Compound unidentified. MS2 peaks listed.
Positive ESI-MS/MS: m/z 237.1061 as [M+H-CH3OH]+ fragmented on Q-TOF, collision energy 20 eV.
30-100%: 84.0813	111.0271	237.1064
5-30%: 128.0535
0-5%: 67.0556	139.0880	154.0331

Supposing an [M+H-CH3OH]+ ion, M works out to 237.1061 + 31.0189 = 268.1250 Da.
Within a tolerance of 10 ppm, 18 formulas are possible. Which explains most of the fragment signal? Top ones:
C13H20N2O2S +1.8 ppm, 100%
C10H21FN2O3S -2.4 ppm, 97%
C8H15F3N6O -3.4 ppm, 51%
C10H18F2N2O4 +5.9 ppm, 74%
C9H20N2O7 -7.5 ppm, 51%
Tied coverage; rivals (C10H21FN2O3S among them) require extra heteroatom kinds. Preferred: C13H20N2O2S, +1.8 ppm, RDBE 5.
Major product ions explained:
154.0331 C7H8NOS+, loss of C5H9N
128.0535 C6H10NS+, loss of C6H7NO
111.0271 C6H7S+, loss of C6H10N2O
84.0813 C5H10N+, loss of C7H7NOS
Possible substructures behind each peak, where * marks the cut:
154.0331 *C(=O)NCCc1ccsc1
128.0535 *NCCc1ccsc1
111.0271 *CCc1ccsc1
84.0813 *NCC1(*)CCC1
With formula C13H20N2O2S, the structure that explains the spectrum is COC1(CNC(=O)NCCc2ccsc2)CCC1.
